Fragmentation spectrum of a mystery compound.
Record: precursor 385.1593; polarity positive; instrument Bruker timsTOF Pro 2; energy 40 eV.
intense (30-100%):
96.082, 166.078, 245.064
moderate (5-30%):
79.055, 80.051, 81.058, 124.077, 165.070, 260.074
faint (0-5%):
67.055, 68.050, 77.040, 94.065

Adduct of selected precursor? [M+H]+. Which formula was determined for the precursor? C21H25N2O3S+. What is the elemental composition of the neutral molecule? C21H24N2O3S. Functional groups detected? secondary amine, benzene ring. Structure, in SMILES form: CCc1onc(C)c1CNC(c1ccccc1)c1cccc(S(C)(=O)=O)c1. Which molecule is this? [(5-ethyl-3-methyl-1,2-oxazol-4-yl)methyl][(3-methanesulfonylphenyl)(phenyl)methyl]amine.
